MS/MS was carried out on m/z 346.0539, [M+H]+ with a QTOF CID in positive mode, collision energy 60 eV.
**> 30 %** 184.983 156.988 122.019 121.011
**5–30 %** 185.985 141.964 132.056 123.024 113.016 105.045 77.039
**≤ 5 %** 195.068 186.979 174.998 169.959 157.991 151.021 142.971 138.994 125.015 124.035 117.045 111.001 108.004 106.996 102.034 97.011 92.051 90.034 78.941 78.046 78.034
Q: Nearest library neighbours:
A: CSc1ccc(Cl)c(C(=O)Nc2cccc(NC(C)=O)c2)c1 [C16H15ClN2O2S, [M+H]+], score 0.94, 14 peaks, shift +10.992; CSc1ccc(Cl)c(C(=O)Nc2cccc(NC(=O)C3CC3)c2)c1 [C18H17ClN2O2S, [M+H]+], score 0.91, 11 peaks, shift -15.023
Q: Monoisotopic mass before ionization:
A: 345.0451
Q: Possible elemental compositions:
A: C18H5F2N5O (+1.2 ppm), C7H16ClF4N5S2 (-1.6 ppm), C15H12ClN5OS (+4.4 ppm); 105 CHNOPSFCl formulas within 10 ppm
Q: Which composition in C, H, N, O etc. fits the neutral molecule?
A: C15H12ClN5OS
Q: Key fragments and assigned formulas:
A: 156.988 C7H6ClS+, 122.019 C7H6S+, 121.011 C7H5S+
Q: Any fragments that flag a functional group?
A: 77.039 = phenyl
Q: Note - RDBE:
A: 12
Q: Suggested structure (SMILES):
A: CSc1ccc(Cl)c(C(=O)Nc2ccc(-c3nnn[nH]3)cc2)c1
